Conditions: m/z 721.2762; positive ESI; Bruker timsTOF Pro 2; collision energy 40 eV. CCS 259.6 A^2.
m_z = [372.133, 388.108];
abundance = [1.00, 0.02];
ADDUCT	[2M+Na]+
NEUTRAL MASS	349.1426
FORMULA	C20H19N3O3
PRECURSOR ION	C40H38N6NaO6+
